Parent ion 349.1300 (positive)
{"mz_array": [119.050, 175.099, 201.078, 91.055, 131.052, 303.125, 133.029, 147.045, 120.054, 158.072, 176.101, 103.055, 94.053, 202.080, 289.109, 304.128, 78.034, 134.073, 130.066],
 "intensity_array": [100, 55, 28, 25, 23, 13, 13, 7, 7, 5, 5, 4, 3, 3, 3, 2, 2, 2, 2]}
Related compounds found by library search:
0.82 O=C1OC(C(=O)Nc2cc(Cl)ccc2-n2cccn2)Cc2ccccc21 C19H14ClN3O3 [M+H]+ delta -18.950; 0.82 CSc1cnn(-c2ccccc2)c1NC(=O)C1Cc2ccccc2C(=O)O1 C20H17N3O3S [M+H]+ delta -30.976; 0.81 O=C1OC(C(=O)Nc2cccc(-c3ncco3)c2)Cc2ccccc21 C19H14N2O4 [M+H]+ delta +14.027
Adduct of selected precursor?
[M+H]+
Assigned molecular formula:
C19H16N4O3
Anything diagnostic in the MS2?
91.055 = benzyl/tropylium
What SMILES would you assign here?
Cc1cc(NC(=O)C2Cc3ccccc3C(=O)O2)n(-c2ccccn2)n1
Instrument:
Bruker timsTOF Pro 2
Energy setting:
40 eV
Collision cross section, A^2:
180.2
